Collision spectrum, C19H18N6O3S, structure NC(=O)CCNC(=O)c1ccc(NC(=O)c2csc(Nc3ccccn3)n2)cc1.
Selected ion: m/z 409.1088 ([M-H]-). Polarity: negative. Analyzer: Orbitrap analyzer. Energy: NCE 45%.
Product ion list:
S [above 30% of base peak]: 41.9981 / 118.0406 / 161.0350 / 176.0282. M [5-30%]: 142.0404 / 232.0721. W [below 5%]: 40.0189 / 57.9751 / 58.0293 / 135.0018 / 159.0557 / 214.0615.
